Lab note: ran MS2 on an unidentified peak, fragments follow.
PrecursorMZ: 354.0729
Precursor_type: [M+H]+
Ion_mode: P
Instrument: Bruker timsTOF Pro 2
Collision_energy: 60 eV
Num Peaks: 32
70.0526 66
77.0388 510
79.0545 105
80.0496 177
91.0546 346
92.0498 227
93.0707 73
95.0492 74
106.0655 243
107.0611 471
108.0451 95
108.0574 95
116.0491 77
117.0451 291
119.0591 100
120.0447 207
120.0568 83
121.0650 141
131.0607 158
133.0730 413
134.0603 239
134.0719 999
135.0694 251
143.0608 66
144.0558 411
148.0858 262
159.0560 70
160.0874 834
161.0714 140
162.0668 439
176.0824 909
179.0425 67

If [M+H]+ is correct, the neutral compound is 354.0729 - 1.0073 = 353.0656 Da.
Accurate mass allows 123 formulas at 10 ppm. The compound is C15H13F2N3O3S (+3.0 ppm, 10 rings plus double bonds).
Can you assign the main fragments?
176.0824 C9H10N3O+, loss of C6H4F2O2S
160.0874 C9H10N3+, loss of C6H4F2O3S
148.0858 C8H10N3+, loss of C7H4F2O3S
144.0558 C8H6N3+, loss of C7H8F2O3S
131.0607 C8H7N2+, loss of C7H7F2NO3S
117.0451 C7H5N2+, loss of C8H9F2NO3S
77.0388 C6H5+, loss of C9H9F2N3O3S; phenyl
Pretty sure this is Cc1ccc(-c2n[nH]c(NS(=O)(=O)c3ccc(F)c(F)c3)c2C)o1 - formula checks out as C15H13F2N3O3S.
